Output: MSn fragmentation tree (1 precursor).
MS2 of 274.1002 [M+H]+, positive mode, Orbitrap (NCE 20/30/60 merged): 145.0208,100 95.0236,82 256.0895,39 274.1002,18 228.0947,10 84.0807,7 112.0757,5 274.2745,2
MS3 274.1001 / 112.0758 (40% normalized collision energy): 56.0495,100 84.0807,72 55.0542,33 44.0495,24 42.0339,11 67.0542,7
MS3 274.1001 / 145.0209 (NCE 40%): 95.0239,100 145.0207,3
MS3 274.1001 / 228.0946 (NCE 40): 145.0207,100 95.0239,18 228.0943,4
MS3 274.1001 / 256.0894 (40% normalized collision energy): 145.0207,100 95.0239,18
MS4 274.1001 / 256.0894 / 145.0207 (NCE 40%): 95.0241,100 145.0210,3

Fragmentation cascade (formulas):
C11H14F2N3O3+, minus C5H4F2N2O2 gives C6H10NO+
C11H14F2N3O3+, minus C6H11NO2 gives C5H3F2N2O+
C11H14F2N3O3+, minus CH2O2 gives C10H12F2N3O+
C11H14F2N3O3+, minus H2O gives C11H12F2N3O2+, minus C6H9NO gives C5H3F2N2O+
Which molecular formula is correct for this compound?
C11H13F2N3O3
Output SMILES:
O=C(O)C1CCCN(C(=O)c2cnn(C(F)F)c2)C1
